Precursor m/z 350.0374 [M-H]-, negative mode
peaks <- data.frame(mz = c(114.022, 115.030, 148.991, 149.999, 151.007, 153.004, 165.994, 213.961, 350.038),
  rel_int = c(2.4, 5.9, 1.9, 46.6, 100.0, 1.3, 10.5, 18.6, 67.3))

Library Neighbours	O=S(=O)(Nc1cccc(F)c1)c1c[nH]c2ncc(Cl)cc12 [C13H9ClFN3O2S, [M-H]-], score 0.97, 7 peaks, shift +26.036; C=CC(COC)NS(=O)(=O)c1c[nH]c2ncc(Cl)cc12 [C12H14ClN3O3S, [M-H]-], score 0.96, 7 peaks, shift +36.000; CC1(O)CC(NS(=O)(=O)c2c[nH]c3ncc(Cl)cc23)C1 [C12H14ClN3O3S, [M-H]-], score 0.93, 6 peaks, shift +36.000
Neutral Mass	351.0444
Candidate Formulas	C15H14ClN3O3S (+0.7 ppm), C8H20Cl2N5O2PS (-1.6 ppm), C11H18ClF3NO2PS (+2.9 ppm), C8H17Cl2FN5O3P (+4.7 ppm), C11H15F5NO2PS (-9.8 ppm); 123 CHNOPSFCl formulas within 10 ppm
Formula	C15H14ClN3O3S
Smiles	COCc1cccc(NS(=O)(=O)c2c[nH]c3ncc(Cl)cc23)c1
Instrument	Bruker timsTOF Pro 2
Collision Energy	20/40/60 eV combined
Ccs	180.5
